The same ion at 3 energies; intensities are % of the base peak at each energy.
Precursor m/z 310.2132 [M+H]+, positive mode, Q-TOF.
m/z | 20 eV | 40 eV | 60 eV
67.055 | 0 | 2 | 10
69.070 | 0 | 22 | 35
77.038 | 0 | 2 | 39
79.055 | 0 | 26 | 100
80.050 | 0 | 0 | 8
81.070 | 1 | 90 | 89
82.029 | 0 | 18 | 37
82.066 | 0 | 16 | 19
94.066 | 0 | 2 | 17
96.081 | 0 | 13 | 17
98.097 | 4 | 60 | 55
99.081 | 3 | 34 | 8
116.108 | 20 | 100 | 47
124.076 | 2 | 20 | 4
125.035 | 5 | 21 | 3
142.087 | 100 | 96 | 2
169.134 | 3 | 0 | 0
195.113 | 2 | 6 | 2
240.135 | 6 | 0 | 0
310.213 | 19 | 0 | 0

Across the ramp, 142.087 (C7H12NO2+) is the base peak at the low end and 79.055 (C6H7+) at the high end.
Q: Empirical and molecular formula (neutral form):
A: C16H27N3O3
Q: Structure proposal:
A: CCC(CC)c1cc(CNC(=O)N2CCC(CO)CC2)on1
